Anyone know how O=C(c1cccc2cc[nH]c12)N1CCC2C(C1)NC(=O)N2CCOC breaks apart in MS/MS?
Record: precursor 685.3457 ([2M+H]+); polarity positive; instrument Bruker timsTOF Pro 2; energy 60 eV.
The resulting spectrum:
Strong (above 30% of base peak) | 144.045
Medium (5-30%) | 343.177 / 311.151
Weak (below 5%) | 116.050
CCS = 249.1
